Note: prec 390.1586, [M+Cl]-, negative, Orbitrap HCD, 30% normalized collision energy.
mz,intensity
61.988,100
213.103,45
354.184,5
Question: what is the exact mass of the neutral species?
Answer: 355.1896
Question: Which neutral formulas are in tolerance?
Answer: C17H29ClF3NO (+0.6 ppm), C20H25N3O3 (-1.1 ppm), C17H26FN3O4 (-4.3 ppm); 20 CHNOPSFCl formulas within 5 ppm
Question: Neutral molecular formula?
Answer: C20H25N3O3
Question: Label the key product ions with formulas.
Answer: 354.184 C20H24N3O3-; 213.103 C13H13N2O-
Question: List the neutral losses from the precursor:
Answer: ClH (hydrogen chloride) to 354.184
Question: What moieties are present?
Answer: urea, benzene ring, pyridine
Question: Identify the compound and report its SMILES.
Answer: Cc1cccc(Oc2ccc(NC(=O)NC3(C)CCOCC3)cn2)c1C
